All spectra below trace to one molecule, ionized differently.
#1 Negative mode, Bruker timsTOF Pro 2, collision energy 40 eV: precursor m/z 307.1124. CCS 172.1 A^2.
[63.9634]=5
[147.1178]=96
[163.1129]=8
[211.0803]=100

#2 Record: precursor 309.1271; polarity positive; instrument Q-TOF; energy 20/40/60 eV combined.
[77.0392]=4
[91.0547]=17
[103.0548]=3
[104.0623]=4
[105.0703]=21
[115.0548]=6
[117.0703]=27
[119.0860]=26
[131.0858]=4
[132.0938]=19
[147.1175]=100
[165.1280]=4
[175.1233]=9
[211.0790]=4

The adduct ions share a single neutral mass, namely 308.1197 from 307.1124 as [M-H]-; 308.1198 from 309.1271 as [M+H]+.
Q: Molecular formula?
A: C15H20N2O3S
Q: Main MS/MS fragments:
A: from the [M+H]+ precursor, 211.0790 C11H15O2S+, 147.1175 C11H15+, 132.0938 C10H12+, 91.0547 C7H7+, 77.0392 C6H5+
Q: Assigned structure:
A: Cc1oncc1NS(=O)(=O)c1cc(C(C)(C)C)ccc1C
